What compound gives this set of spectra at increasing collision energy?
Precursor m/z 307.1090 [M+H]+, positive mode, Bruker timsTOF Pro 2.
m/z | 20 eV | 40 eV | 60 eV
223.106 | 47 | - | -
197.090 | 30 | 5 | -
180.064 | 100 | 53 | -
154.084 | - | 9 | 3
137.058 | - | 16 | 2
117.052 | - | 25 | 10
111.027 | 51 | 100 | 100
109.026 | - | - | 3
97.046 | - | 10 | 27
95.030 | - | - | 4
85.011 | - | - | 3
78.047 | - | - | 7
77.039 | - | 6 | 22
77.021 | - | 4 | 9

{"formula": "C13H17F3N2OS", "smiles": "CC(NC(=O)N1CCCC(C(F)(F)F)C1)c1cccs1"}
